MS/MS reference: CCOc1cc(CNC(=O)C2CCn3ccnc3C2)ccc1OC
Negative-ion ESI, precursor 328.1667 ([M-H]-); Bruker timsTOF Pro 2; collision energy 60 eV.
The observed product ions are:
m/e:
312.131 212.057 136.041 135.033 133.015 121.075 121.029 119.063 118.028 113.024 109.029 108.045 107.038 107.011 106.053 93.033
Abundance:
7 6 43 100 6 6 21 12 13 12 16 16 21 12 12 11
label:
[C17H18N3O3-] - - - - [C7H9N2-] [C7H5O2-] - [C7H4NO-] - - - [C6H5NO-] - - [C6H5O-]
